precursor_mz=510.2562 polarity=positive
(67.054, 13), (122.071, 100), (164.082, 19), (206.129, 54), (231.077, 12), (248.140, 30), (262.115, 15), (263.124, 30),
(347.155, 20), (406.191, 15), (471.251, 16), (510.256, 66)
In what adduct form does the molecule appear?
[M]+
Formulas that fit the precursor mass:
C18H41ClF2N6O4S (+0.2 ppm), C27H32F2N6O2 (+2.5 ppm), C24H44FO6PS (-2.5 ppm), C29H38N2O4S (+3.0 ppm); 119 CHNOPSFCl formulas within 5 ppm
Based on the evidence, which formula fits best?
C27H32F2N6O2
MS2 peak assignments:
471.251 C27H31N6O2+; 262.115 C14H14F2N3+; 248.140 C13H18N3O2+; 206.129 C11H16N3O+; 164.082 C8H10N3O+; 67.054 C5H7+
Deduced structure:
CC(=O)N1CCc2c(c(N3CCCc4cc(-c5cnn(C)c5)c(C(F)F)cc43)nn2C2CCOCC2)C1
Instrument:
Orbitrap ID-X
Which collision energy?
NCE 20/45/60 merged
